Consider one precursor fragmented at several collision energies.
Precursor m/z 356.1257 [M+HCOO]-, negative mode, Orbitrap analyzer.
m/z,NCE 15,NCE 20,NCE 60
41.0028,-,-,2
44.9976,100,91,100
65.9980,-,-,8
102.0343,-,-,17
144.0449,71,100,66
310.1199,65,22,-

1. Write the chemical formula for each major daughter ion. 310.1199 C17H16N3O3-; 144.0449 C9H6NO-
2. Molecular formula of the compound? C17H17N3O3
3. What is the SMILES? Cc1noc(C)c1CC(=O)NCc1cc(-c2ccccc2)on1
